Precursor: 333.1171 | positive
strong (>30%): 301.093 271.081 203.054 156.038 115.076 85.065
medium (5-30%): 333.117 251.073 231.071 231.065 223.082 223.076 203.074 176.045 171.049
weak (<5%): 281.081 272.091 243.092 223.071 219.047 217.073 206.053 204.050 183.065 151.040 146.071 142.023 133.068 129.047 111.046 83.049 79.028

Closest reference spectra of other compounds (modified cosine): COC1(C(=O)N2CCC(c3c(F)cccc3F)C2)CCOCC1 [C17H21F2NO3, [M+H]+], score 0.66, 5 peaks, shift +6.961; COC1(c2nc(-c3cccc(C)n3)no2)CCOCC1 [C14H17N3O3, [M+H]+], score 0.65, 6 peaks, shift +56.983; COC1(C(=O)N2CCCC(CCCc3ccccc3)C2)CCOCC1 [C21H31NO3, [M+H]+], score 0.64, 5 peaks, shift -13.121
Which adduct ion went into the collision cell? [M+H]+
Uncharged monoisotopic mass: 332.1096
Candidate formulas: C13H15F3N4O3 (+0.6 ppm), C12H26Cl2N2O2S (+1.9 ppm), C9H22FN4O4PS (+4.5 ppm); 72 CHNOPSFCl formulas within 10 ppm
What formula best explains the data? C13H15F3N4O3
Rings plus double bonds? 7
Which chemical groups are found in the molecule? methoxy, pyrazole, trifluoromethyl
Give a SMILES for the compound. FC(F)(F)c1nn(C)cc1-c1noc(C2(OC)CCOCC2)n1
Compound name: 5-(4-methoxyoxan-4-yl)-3-[1-methyl-3-(trifluoromethyl)-1H-pyrazol-4-yl]-1,2,4-oxadiazole
Instrument: Bruker timsTOF Pro 2
Energy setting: stepped 20/40/60 eV
CCS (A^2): 166.4
